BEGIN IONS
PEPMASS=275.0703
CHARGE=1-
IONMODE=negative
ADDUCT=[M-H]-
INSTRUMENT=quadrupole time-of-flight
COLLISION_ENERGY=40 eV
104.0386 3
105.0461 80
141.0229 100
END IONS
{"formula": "C13H13ClN4O", "precursor_ion": "C13H12ClN4O-", "smiles": "Cc1nccc(NC(=O)NCc2ccncc2)c1Cl"}
